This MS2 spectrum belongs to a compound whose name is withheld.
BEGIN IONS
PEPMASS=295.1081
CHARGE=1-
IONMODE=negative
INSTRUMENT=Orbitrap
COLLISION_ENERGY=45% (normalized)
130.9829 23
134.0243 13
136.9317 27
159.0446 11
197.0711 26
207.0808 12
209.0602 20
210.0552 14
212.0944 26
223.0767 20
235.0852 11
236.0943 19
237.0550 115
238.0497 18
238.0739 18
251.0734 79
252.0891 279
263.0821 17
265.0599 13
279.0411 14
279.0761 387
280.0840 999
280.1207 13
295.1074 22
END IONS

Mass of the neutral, [M-H]- basis: 295.1081 + 1.0073 = 296.1154 Da
The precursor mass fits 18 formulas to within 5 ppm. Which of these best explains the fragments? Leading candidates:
C9H20N4O5S -0.2 ppm, 79%
C9H17F5N2O3 -1.9 ppm, 87%
C17H16N2O3 -2.4 ppm, 91%
C8H18FN6O3P -2.8 ppm, 90%
C9H18ClFN6O2 -3.4 ppm, 90%
Equal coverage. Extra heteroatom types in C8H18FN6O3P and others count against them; C17H16N2O3 stands (-2.4 ppm, RDBE 11).
Product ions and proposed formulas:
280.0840 C16H12N2O3-, loss of a methyl radical (CH3)
279.0761 C16H11N2O3-, loss of CH4
252.0891 C15H12N2O2-, loss of C2H3O
Class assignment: Azoles / Pyrazoles
These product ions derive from COc1ccc(-c2c(-c3ccc(O)cc3O)n[nH]c2C)cc1, molecular formula C17H16N2O3.
Alternative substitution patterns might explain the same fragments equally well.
